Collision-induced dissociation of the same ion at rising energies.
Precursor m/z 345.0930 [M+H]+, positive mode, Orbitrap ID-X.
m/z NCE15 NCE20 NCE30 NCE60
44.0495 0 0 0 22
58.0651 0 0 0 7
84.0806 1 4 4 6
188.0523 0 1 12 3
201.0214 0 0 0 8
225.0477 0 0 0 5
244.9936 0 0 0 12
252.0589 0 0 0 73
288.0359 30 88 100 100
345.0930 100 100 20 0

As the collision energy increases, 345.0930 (C17H18ClN4S+) gives way to 288.0359 (C14H11ClN3S+) as the dominant ion.
Fragments: 288.0359 C14H11ClN3S+; 252.0589 C14H10N3S+; 244.9936 C12H6ClN2S+; 44.0495 C2H6N+
Formula: C17H17ClN4S
Smiles: CN1CCN(c2ncnc3scc(-c4ccccc4Cl)c23)CC1
